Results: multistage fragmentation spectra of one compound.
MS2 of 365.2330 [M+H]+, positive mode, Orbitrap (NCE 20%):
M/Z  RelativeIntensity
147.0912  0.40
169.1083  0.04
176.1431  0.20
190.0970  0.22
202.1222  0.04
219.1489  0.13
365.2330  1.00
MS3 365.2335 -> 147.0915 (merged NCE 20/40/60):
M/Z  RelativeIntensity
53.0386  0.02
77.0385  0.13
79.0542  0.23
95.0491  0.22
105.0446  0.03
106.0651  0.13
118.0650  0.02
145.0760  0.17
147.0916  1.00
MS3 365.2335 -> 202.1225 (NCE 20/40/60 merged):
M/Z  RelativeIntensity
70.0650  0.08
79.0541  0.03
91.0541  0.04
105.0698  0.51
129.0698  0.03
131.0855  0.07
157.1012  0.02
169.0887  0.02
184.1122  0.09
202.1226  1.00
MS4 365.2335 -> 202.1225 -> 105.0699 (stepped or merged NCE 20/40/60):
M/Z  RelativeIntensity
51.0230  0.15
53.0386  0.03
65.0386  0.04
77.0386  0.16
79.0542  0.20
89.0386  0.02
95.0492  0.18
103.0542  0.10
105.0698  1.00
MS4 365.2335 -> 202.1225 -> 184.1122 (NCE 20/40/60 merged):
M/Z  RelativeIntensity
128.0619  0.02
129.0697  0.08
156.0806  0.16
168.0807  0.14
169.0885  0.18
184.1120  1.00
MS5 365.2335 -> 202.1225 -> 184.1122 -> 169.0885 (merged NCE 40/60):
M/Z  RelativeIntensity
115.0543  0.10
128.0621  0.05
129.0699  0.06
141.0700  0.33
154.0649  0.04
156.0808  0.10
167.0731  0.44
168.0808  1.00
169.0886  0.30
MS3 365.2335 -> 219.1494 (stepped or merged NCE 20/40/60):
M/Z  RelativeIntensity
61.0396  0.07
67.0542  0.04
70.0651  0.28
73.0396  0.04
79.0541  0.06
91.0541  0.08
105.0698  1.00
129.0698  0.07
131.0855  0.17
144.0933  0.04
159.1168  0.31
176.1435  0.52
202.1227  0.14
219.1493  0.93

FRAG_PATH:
C22H29N4O+ -(C13H18N2O)-> C9H11N2+
C22H29N4O+ -(C9H13N3)-> C13H16NO+ -(C5H7NO)-> C8H9+
C22H29N4O+ -(C9H13N3)-> C13H16NO+ -(H2O)-> C13H14N+ -(CH3)-> C12H11N+
C22H29N4O+ -(C9H10N2)-> C13H19N2O+
Formula: C22H28N4O
Smiles: Cc1ccc(CC2CCCN2C(=O)NC2CCCc3nc(C)ncc32)cc1
